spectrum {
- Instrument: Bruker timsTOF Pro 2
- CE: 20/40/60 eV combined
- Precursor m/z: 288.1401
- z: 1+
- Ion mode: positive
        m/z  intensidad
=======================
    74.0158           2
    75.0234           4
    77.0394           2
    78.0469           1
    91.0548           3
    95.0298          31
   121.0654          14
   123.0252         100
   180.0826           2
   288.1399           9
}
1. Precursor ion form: [M+H]+
2. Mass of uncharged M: 287.1322
3. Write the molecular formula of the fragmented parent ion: C17H19FNO2+
4. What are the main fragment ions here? 123.0252 C7H4FO+, 95.0298 C6H4F+, 75.0234 C6H3+
5. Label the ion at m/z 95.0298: C6H4F+
6. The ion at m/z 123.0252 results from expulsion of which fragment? C10H15NO
7. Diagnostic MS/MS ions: 91.0548 = benzyl/tropylium
8. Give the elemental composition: C17H18FNO2
9. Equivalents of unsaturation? 9
10. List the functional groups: amide, methoxy, benzene ring, aryl fluoride
11. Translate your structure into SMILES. COc1ccc(CCCNC(=O)c2ccc(F)cc2)cc1
